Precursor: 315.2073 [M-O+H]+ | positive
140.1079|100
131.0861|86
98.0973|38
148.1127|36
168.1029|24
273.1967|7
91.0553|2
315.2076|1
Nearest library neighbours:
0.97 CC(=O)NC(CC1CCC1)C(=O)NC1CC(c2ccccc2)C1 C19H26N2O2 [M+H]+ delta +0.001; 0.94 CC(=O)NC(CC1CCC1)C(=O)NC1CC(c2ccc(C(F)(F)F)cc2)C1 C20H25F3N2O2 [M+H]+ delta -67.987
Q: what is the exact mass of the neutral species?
330.1943
Which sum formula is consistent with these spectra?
C19H26N2O3
Annotate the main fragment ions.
273.1967 C17H25N2O+; 168.1029 C9H14NO2+; 148.1127 C10H14N+; 140.1079 C8H14NO+; 131.0861 C10H11+; 98.0973 C6H12N+
2D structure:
CN(CC1CCCC1O)C(=O)C(=O)NCC1CC1c1ccccc1
Instrument:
Bruker timsTOF Pro 2
CE:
20 eV
Collision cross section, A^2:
186.9
